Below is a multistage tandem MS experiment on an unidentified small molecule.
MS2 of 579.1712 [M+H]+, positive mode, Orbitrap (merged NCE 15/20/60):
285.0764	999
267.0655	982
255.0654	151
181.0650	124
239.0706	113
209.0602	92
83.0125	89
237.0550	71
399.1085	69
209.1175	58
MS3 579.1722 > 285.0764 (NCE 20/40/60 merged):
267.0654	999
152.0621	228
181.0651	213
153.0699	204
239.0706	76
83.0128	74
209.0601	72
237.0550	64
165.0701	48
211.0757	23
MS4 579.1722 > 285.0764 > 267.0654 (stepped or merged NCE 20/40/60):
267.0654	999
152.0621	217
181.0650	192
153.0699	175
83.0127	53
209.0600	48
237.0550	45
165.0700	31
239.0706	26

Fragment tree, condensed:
C27H31O14+ -(C11H18O9)-> C16H13O5+ -(H2O)-> C16H11O4+
formula: C27H30O14
class: Benzenoids > Anthracenes > Anthraquinones
smiles: COc1c(CO)c(OC2OC(COC3OCC(O)C(O)C3O)C(O)C(O)C2O)cc2c1C(=O)c1ccccc1C2=O
name: damnacanthol-3-O-beta-primeveroside
main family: Rubiaceae
